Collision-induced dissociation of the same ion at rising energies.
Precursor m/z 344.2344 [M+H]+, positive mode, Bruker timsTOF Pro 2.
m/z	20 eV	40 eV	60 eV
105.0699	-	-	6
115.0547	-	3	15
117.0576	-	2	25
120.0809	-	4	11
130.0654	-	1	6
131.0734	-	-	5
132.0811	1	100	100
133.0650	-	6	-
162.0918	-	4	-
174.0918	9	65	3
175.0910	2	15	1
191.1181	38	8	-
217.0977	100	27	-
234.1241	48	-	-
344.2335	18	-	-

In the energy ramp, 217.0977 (C12H13N2O2+) starts as the base peak and 132.0811 (C9H10N+) ends as it.
fragments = 234.1241 C12H16N3O2+, 217.0977 C12H13N2O2+, 191.1181 C11H15N2O+, 174.0918 C11H12NO+, 132.0811 C9H10N+, 120.0809 C8H10N+, 117.0576 C8H7N+, 115.0547 C9H7+
formula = C20H29N3O2
smiles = CC(=O)Nc1cccc2c1CCN(C(=O)NC1CCCCCCC1)C2
name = N-cyclooctyl-5-acetamido-1,2,3,4-tetrahydroisoquinoline-2-carboxamide
